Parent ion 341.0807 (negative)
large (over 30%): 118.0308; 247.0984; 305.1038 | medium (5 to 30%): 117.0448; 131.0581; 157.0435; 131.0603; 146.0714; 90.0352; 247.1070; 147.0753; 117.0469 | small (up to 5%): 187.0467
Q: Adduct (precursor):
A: [M+Cl]-
Q: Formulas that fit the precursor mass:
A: C17H14N4O2 (-1.2 ppm), C12H17F3N4S (-4.3 ppm), C10H20F2O8 (-4.3 ppm), C12H22F4S2 (+4.6 ppm), C11H16F2N4O4 (-8.7 ppm); 45 CHNOPSFCl formulas within 10 ppm
Q: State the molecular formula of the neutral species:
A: C17H14N4O2
Q: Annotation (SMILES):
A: N#Cc1ccc(OCC(=O)NCc2nc3ccccc3[nH]2)cc1
Q: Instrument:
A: Bruker timsTOF Pro 2
Q: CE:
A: 20/40/60 eV combined
Q: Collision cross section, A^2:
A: 180.9
